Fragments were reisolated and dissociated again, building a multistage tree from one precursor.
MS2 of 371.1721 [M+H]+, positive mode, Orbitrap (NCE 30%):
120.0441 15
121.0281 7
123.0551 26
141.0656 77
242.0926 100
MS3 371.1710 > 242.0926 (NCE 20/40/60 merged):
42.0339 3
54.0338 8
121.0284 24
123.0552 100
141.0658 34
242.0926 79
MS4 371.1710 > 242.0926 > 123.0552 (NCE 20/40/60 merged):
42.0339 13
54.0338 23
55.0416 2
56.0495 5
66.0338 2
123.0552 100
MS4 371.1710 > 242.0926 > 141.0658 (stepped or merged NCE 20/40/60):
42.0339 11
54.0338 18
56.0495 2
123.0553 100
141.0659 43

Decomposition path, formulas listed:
C19H23N4O4+ -(C6H11NO2)-> C13H12N3O2+ -(C7H5NO)-> C6H7N2O+
Which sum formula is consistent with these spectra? C19H22N4O4. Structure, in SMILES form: Cc1cc(C(=O)Nc2ccc(C(=O)N3CCC(C(=O)O)CC3)cc2)nn1C.
